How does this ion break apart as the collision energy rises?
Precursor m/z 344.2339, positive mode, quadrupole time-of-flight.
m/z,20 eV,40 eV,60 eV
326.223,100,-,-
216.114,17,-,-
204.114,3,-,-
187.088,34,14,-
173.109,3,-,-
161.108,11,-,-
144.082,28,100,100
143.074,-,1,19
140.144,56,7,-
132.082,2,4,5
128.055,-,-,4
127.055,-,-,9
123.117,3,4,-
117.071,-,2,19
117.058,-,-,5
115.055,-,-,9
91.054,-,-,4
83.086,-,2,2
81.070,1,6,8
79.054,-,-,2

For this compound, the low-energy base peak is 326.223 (C20H28N3O+) and the high-energy base peak is 144.082 (C10H10N+).
1. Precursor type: [M+H]+
2. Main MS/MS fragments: 326.223 C20H28N3O+, 216.114 C12H14N3O+, 187.088 C11H11N2O+, 161.108 C10H13N2+, 144.082 C10H10N+, 143.074 C10H9N+, 140.144 C9H18N+
3. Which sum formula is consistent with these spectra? C20H29N3O2
4. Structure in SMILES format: CC(O)(CNC(=O)NCCc1c[nH]c2ccccc12)C1CCCCC1
